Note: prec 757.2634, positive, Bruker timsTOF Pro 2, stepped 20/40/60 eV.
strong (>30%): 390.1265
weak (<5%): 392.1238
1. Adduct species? [2M+Na]+
2. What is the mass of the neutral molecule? 367.1354
3. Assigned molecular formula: C20H21N3O2S
